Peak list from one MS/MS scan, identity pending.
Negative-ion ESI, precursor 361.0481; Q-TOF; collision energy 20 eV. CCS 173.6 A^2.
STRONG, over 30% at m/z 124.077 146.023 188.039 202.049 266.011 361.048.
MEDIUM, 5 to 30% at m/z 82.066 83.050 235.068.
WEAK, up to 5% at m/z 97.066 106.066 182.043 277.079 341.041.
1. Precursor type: [M-H]-
2. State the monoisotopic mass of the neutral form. 362.0548
3. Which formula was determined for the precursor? C14H12F3N2O4S-
4. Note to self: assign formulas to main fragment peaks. 202.049 C9H7F3NO-; 188.039 C7H10NO3S-; 146.023 C6H3F3N-
5. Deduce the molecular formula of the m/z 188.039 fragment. C7H10NO3S-
6. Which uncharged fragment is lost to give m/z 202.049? C5H5NO3S
7. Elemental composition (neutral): C14H13F3N2O4S
8. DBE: 8
9. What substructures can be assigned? amide; benzene ring; aryl fluoride
10. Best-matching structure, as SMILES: Cc1cc(CS(=O)(=O)C(C)C(=O)Nc2ccc(F)c(F)c2F)no1
11. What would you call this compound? 2-[(5-methyl-1,2-oxazol-3-yl)methanesulfonyl]-N-(2,3,4-trifluorophenyl)propanamide
